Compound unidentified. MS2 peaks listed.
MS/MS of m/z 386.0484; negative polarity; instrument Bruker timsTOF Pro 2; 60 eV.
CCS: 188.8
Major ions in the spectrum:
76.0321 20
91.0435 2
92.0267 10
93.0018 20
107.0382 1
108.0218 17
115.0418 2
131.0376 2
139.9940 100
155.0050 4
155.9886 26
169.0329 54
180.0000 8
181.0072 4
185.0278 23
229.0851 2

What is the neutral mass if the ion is [M-H]-? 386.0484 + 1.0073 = 387.0557 Da.
Formula: C14H17N3O6S2, -0.5 ppm, RDBE 8 (one of 179 candidates at 10 ppm).
Assign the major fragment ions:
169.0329 C8H9O2S-, loss of C6H7N3O4S
155.9886 C4H2N3O2S-, loss of C10H14O4S
108.0218 C4H2N3O-, loss of C10H14O5S2
93.0018 C2H5O2S-, loss of C12H11N3O4S
76.0321 C6H4-, loss of C8H12N3O6S2
Taken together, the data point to CCOC(=O)c1cc(NS(=O)(=O)c2ccc(S(=O)(=O)CC)cc2)[nH]n1 (C14H17N3O6S2).
